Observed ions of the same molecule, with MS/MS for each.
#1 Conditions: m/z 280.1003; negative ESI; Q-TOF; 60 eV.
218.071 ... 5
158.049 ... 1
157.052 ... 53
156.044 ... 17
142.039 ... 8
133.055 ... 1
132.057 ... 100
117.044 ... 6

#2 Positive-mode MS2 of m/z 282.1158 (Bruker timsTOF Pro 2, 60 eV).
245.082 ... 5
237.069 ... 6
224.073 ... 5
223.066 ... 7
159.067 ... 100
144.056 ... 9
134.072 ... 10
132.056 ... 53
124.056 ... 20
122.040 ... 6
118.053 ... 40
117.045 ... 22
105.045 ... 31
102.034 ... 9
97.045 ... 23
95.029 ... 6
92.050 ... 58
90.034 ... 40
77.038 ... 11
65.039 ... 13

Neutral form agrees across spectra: 281.1076 from 280.1003 as [M-H]-, 281.1085 from 282.1158 as [M+H]+.
{"formula": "C15H12FN5", "fragments": "from the [M-H]- precursor, 218.071 C14H8N3-, 157.052 C8H5N4-, 156.044 C8H4N4-, 142.039 C8H4N3-, 117.044 C7H5N2-", "smiles": "NC1=Nc2nc3ccccc3n2C(c2ccccc2F)N1"}
